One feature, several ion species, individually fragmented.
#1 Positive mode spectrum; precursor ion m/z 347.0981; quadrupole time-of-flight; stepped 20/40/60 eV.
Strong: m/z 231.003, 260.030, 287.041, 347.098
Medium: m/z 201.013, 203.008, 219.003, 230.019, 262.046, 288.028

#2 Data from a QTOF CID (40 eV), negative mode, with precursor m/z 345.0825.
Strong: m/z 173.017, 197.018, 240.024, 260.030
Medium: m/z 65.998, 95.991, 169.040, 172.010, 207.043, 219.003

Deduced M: 346.0908 from 347.0981 as [M+H]+; 346.0898 from 345.0825 as [M-H]-.
Q: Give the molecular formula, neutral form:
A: C16H15FN4O2S
Q: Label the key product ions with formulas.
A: from the [M+H]+ precursor, 287.041 C13H8FN4OS+, 262.046 C12H9FN3OS+, 260.030 C12H7FN3OS+, 231.003 C11H4FN2OS+, 230.019 C11H5FN3S+
Q: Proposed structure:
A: CCCNC(=O)Cc1nc2c(-c3ccccc3F)nsc2c(=O)[nH]1
